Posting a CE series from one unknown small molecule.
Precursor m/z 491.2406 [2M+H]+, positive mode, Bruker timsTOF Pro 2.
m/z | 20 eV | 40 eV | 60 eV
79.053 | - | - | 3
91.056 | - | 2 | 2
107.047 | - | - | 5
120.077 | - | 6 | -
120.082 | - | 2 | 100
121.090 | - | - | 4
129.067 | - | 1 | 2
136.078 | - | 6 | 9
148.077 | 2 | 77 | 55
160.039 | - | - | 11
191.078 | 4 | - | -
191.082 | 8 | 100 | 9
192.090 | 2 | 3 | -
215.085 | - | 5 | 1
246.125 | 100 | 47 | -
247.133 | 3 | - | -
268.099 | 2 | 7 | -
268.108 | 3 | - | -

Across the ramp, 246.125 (C13H16N3O2+) is the base peak at the low end and 120.082 (C8H10N+) at the high end.
Predicted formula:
C13H15N3O2
Propose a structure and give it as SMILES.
C#CCNC(=O)NCc1ccc(C(=O)NC)cc1
